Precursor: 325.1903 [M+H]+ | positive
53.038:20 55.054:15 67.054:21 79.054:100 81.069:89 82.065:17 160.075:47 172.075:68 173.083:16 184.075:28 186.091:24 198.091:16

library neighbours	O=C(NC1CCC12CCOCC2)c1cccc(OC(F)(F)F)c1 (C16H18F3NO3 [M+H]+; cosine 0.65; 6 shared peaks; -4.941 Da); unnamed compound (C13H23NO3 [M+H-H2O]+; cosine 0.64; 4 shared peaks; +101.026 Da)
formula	C20H24N2O2
fragments	186.091 C12H12NO+, 184.075 C12H10NO+, 172.075 C11H10NO+, 160.075 C10H10NO+, 81.069 C6H9+, 79.054 C6H7+, 67.054 C5H7+, 53.038 C4H5+
class	Cinchona alkaloids
np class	Alkaloids; Tryptophan alkaloids
smiles	C=CC1CN2CCC1CC2C(O)c1ccnc2ccc(OC)cc12
main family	Rubiaceae
instrument	Orbitrap ID-X
collision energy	NCE 60%
